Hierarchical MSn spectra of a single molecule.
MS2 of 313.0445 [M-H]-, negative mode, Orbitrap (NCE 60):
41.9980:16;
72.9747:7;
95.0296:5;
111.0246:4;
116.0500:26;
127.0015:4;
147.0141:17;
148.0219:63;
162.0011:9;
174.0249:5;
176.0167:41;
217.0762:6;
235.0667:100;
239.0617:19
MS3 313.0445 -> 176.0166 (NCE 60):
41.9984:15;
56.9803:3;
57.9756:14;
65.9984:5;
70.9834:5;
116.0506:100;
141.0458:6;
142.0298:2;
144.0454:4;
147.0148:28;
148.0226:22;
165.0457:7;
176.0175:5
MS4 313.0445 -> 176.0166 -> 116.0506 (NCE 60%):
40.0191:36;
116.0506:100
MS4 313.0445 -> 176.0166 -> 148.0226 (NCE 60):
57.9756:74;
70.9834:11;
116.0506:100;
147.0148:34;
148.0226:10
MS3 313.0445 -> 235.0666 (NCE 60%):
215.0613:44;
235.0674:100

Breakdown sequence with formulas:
C16H10FN2O2S- -(C7H4FNO)-> C9H6NOS- -(COS)-> C8H6N-
C16H10FN2O2S- -(C7H4FNO)-> C9H6NOS- -(CO)-> C8H6NS-
C16H10FN2O2S- -(CH2O2S)-> C15H8FN2-
1. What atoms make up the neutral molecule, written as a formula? C16H11FN2O2S
2. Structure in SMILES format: O=C1CSC2(C(=O)Nc3ccccc32)N1c1cccc(F)c1
